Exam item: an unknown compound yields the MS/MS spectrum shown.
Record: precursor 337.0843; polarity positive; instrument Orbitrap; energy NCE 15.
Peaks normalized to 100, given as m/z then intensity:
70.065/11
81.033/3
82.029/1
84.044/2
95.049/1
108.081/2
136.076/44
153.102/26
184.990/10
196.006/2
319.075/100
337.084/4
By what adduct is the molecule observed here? [M+H]+
Neutral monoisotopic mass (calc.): 336.0780
Which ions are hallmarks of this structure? 70.065 = pyrrolinium (proline/pyrrolidine immonium)
Determine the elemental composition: C15H16N2O5S
How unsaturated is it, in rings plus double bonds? 9
Annotated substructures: carboxylic acid, sulfonamide, benzene ring, pyrrolidine
Proposed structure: Cc1cc(C2CCCN2S(=O)(=O)c2ccccc2C(=O)O)on1
